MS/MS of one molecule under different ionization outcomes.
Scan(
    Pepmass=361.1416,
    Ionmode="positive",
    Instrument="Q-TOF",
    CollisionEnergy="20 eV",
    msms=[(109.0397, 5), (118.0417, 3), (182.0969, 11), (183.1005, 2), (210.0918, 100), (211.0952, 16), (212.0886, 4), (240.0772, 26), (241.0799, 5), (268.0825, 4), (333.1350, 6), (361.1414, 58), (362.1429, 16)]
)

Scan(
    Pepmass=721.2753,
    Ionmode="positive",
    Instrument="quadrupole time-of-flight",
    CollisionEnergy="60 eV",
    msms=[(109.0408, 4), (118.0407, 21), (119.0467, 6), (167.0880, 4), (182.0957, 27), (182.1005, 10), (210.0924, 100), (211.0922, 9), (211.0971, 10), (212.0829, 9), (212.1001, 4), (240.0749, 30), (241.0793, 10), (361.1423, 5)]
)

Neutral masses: 360.1343 from 361.1416 as [M+H]+, 360.1340 from 721.2753 as [2M+H]+.
{"formula": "C19H16N6O2", "fragments": "from the [2M+H]+ precursor, 210.0924 C14H12NO+; 182.0957 C13H12N+", "smiles": "Cn1ncc2c(=O)n(Cc3ccc(C(=O)Nc4ccccc4)cc3)nnc21"}
